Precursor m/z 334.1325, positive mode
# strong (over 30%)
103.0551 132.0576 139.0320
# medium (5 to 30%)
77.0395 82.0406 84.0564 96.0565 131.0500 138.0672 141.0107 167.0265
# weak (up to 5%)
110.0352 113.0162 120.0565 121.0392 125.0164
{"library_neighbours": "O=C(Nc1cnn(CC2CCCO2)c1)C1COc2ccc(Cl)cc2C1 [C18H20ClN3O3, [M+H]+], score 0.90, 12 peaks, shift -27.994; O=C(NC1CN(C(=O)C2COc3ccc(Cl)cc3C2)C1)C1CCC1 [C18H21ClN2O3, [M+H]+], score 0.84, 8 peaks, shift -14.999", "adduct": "[M+H]+", "formula": "C17H20ClN3O2", "fragments": "167.0265 C9H8ClO+, 141.0107 C7H6ClO+, 139.0320 C8H8Cl+, 131.0500 C9H7O+, 103.0551 C8H7+, 84.0564 C3H6N3+, 82.0406 C3H4N3+, 77.0395 C6H5+", "rdbe": "9", "groups": "amide; benzene ring; pyrazole; aryl chloride", "smiles": "CC(C)Cn1cc(NC(=O)C2COc3ccc(Cl)cc3C2)cn1", "instrument": "Bruker timsTOF Pro 2", "collision_energy": "60 eV", "ccs": "184.9"}
